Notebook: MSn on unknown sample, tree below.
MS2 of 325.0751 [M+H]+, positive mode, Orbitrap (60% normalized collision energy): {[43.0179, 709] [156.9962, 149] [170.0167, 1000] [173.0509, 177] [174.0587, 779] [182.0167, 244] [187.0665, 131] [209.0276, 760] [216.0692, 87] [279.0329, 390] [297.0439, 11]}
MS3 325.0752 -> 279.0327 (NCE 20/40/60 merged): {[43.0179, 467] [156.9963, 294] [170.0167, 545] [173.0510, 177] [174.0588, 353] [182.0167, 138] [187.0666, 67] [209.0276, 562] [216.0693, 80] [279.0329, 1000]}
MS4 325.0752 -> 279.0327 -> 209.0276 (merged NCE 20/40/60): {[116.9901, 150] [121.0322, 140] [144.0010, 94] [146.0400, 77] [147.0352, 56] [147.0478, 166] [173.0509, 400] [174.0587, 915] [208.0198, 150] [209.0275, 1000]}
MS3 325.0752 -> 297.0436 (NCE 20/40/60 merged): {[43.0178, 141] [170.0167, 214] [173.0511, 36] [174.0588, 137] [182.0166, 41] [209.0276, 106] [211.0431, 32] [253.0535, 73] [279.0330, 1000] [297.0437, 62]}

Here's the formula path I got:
C15H15ClFN2O3+ -(C2H6O)-> C13H9ClFN2O2+ -(C3H2O2)-> C10H7ClFN2+
C15H15ClFN2O3+ -(C2H4)-> C13H11ClFN2O3+
Which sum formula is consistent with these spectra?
C15H14ClFN2O3
Connectivity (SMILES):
CCOC(=O)c1nn(-c2ccc(F)cc2Cl)c(C)c1C(C)=O
